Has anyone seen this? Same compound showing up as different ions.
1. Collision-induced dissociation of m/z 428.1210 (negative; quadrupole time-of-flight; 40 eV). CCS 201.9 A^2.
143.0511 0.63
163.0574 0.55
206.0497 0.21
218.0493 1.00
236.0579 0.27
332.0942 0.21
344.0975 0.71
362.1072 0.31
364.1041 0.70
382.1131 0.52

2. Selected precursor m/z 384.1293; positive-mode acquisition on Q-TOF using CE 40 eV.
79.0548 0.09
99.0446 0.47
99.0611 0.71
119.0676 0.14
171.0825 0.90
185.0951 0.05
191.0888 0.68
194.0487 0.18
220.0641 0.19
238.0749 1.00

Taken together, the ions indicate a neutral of 383.1228 from 428.1210 as [M+HCOO]-, 383.1220 from 384.1293 as [M+H]+.
Anyone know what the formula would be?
C18H20ClF2N3O2
Annotate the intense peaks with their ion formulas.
from the [M+H]+ precursor, 220.0641 C11H11ClN3+; 119.0676 C6H9F2+; 99.0611 C6H8F+; 79.0548 C6H7+
Compound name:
N-[3-(4-chlorophenyl)-1-(2-hydroxyethyl)-1H-pyrazol-5-yl]-4,4-difluorocyclohexane-1-carboxamide
Connectivity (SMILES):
c1cc(Cl)ccc1-c1cc(NC(=O)C2CCC(F)(F)CC2)n(CCO)n1
